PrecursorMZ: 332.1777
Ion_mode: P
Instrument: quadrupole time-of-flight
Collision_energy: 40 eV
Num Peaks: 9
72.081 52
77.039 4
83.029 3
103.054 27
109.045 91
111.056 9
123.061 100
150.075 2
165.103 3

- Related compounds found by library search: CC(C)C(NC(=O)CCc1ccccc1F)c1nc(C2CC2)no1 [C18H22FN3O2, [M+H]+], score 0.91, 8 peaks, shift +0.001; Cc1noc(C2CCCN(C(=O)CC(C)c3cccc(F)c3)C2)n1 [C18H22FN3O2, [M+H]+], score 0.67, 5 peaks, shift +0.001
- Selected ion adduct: [M+H]+
- Exact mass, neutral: 331.1696
- Formulas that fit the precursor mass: C11H22FN9S (+0.4 ppm), C18H22FN3O2 (+2.5 ppm), C13H23ClFN7 (+5.1 ppm); 38 CHNOPSFCl formulas within 10 ppm
- Which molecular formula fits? C18H22FN3O2
- Fragment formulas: 165.103 C9H13N2O+; 123.061 C8H8F+; 111.056 C5H7N2O+; 109.045 C7H6F+; 103.054 C8H7+; 77.039 C6H5+; 72.081 C4H10N+
- Structure, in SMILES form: CC(C)C(NC(=O)CCc1ccc(F)cc1)c1nc(C2CC2)no1
- What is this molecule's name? N-[1-(3-cyclopropyl-1,2,4-oxadiazol-5-yl)-2-methylpropyl]-3-(4-fluorophenyl)propanamide
